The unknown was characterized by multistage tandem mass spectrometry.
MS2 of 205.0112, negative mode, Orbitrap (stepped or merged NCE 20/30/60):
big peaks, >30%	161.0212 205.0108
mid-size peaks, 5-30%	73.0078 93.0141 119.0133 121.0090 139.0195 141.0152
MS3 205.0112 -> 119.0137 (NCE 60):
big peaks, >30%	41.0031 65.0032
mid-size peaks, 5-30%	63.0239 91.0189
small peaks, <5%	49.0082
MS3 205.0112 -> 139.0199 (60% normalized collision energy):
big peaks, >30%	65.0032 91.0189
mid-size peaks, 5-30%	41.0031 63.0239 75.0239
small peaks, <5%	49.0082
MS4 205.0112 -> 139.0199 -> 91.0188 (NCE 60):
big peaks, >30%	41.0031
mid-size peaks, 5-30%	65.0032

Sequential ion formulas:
C8H4F3O3- -(CHF3O)-> C7H3O2-
C8H4F3O3- -(CF2O)-> C7H4FO2- -(CHFO)-> C6H3O-
ADDUCT	[M-H]-
FORMULA	C8H5F3O3
SMILES	O=C(O)c1ccc(C(F)(F)F)c(O)c1
